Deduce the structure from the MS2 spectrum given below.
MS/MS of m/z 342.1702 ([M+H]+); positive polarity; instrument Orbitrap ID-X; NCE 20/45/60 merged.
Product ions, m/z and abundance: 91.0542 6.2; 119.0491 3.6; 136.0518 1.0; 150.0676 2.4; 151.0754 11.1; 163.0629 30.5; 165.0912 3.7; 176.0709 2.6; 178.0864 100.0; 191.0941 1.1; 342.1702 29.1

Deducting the [M+H]+ adduct from the precursor gives 342.1702 - 1.0073 = 341.1629 Da.
Candidate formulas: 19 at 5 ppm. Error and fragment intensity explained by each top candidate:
C20H23NO4 +0.6 ppm, 100%
C13H23N7O2S -1.4 ppm, 100%
C17H24FNO5 -2.7 ppm, 100%
Coverage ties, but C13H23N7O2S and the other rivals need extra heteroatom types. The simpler C20H23NO4 is right (+0.6 ppm; RDBE 10).
Observed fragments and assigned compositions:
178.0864 C10H12NO2+, loss of C10H12O2
165.0912 C10H13O2+, loss of C10H11NO2
163.0629 C9H9NO2+, loss of C11H15O2
151.0754 C9H11O2+, loss of C11H13NO2
119.0491 C8H7O+, loss of C12H17NO3
91.0542 C7H7+, loss of C13H17NO4; benzyl/tropylium
Substructures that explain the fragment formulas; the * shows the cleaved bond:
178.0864 *C1c2cc(OC)c(O)cc2CCN1*
165.0912 *Cc1ccc(OC)c(OC)c1C*
Which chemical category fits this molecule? Alkaloids and derivatives > Protoberberine alkaloids and derivatives
Known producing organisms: Annona leptopetala, Guatteria friesiana, Corydalis turtschaninovii, Corydalis nobilis, among others
Confirmed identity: (+)-Corypalmine, C20H23NO4, COc1cc2c(cc1O)CCN1Cc3c(ccc(OC)c3OC)CC21
